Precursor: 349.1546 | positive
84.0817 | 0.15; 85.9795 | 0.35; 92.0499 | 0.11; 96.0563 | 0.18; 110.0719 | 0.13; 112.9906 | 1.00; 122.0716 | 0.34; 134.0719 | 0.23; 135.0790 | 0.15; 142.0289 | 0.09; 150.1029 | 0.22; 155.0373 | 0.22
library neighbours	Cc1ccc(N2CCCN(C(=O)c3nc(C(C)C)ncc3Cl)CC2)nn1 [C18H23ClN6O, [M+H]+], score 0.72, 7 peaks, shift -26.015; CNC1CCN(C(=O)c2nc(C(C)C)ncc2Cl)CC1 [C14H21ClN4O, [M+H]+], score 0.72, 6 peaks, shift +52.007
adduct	[M+H]+
candidate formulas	C16H21ClN6O (+2.3 ppm), C12H27Cl2FN4O2 (-6.3 ppm), C19H19F3N2O (+6.8 ppm), C11H23F3N4O3S (+8.7 ppm); 66 CHNOPSFCl formulas within 10 ppm
formula	C16H21ClN6O
smiles	c1(C(=O)N2CCCCC2c2n[nH]c(C)n2)nc(C(C)C)ncc1Cl
name	5-chloro-4-[2-(5-methyl-1H-1,2,4-triazol-3-yl)piperidine-1-carbonyl]-2-(propan-2-yl)pyrimidine
instrument	Bruker timsTOF Pro 2
collision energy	60 eV
ccs	182.6
